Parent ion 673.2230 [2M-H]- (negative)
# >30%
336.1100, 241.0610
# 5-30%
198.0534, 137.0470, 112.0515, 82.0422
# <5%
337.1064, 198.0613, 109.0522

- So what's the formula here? C15H14F3N5O
- Suggested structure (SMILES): c1cc(C(F)(F)F)cc2cc(C(=O)NCc3n[nH]c(C)n3)n(C)c12
- Which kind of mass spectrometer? Bruker timsTOF Pro 2
- Which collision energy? 60 eV
- CCS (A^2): 244.7
